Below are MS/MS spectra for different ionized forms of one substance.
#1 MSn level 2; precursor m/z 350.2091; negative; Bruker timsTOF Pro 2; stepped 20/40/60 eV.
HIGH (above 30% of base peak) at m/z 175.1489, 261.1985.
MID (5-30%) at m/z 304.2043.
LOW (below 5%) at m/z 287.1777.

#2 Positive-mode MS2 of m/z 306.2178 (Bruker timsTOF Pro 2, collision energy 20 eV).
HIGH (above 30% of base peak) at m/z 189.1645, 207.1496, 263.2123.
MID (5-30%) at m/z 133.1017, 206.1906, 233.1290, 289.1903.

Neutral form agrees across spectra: 305.2109 from 350.2091 as [M+HCOO]-; 305.2105 from 306.2178 as [M+H]+.
FORMULA	C17H27N3O2
FRAGMENTS	from the [M+HCOO]- precursor, 304.2043 C17H26N3O2-; 261.1985 C16H25N2O-; 175.1489 C13H19-
SMILES	C(CNC(=O)CNC(N)=O)c1c(C)cc(C(C)(C)C)cc1C
